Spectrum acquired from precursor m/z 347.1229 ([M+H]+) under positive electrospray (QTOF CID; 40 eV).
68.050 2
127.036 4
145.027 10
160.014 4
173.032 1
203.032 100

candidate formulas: C13H22F3O5P (-0.2 ppm), C15H17F3N2O4 (+4.6 ppm), C13H25F2O4PS (-6.6 ppm), C15H20ClF5O (+9.6 ppm); 90 CHNOPSFCl formulas within 10 ppm
formula: C15H17F3N2O4
precursor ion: C15H18F3N2O4+
fragments: 203.032 C9H6F3O2+, 160.014 C7H3F3O+, 145.027 C7H4F3+, 127.036 C7H5F2+
smiles: COc1cc(C(F)(F)F)ccc1C(=O)N1CC(O)C(CC(N)=O)C1
